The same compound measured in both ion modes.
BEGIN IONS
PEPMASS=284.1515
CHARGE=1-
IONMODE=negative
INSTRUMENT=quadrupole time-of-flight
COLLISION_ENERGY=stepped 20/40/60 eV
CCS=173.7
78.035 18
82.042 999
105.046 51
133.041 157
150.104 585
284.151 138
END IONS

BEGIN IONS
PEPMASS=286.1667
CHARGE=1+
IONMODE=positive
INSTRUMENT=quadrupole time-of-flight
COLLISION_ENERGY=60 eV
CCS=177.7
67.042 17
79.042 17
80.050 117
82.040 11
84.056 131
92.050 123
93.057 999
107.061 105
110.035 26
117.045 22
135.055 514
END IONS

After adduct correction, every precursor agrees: 285.1588 from 284.1515 as [M-H]-; 285.1594 from 286.1667 as [M+H]+.
{"formula": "C15H19N5O", "fragments": "from the [M-H]- precursor, 150.104 C8H12N3-, 133.041 C7H5N2O-, 105.046 C6H5N2-, 82.042 C3H4N3-", "smiles": "O=C(NCc1ccncc1)Nc1ccnn1C1CCCC1"}
